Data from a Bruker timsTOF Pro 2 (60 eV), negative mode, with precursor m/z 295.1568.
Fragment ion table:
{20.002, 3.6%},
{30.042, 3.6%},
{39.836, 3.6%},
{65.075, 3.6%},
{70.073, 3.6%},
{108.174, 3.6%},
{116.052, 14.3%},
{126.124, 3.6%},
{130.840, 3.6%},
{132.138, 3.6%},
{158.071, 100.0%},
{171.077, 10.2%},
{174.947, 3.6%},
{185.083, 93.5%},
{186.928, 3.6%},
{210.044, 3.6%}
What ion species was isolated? [M-H]-. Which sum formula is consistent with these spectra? C17H20N4O. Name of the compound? N-{[3-(5-methyl-1H-1,2,4-triazol-3-yl)phenyl]methyl}-[1,1'-bi(cyclopropane)]-2-carboxamide. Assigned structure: Cc1nc(-c2cccc(CNC(=O)C3CC3C3CC3)c2)n[nH]1.
